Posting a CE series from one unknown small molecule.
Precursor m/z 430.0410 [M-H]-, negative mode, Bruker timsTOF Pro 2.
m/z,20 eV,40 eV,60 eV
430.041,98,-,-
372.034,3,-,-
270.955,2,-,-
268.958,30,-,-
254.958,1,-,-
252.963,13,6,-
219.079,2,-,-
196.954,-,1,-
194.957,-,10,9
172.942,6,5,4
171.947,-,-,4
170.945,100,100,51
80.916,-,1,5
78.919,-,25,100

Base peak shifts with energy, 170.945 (C6H4BrO-) first, then 78.919 (Br-) at the top of the ramp.
Q: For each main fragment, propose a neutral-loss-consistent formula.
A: 170.945 C6H4BrO-, 78.919 Br-
Q: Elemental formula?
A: C19H18BrN3O4
Q: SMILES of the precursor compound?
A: CC(C)Oc1ccc(-c2nonc2NC(=O)COc2ccc(Br)cc2)cc1
